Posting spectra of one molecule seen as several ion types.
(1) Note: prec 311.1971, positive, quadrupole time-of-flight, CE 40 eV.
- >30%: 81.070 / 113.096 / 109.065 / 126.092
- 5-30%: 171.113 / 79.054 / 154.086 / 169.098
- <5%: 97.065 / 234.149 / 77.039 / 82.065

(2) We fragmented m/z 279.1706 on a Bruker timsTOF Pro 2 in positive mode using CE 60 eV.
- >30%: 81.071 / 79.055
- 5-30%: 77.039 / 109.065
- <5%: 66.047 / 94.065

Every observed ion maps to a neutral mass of 310.1898 from 311.1971 as [M+H]+; 310.1895 from 279.1706 as [M+H-CH3OH]+.
1. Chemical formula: C16H26N2O4
2. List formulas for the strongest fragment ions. from the [M+H-CH3OH]+ precursor, 109.065 C7H9O+; 81.071 C6H9+; 79.055 C6H7+; 77.039 C6H5+; 66.047 C5H6+
3. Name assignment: (3aR,7aR)-2-(1-methoxycyclohexanecarbonyl)-octahydropyrano[3,4-c]pyrrole-7a-carboxamide
4. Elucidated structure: COC1(C(=O)N2CC3COCCC3(C(N)=O)C2)CCCCC1
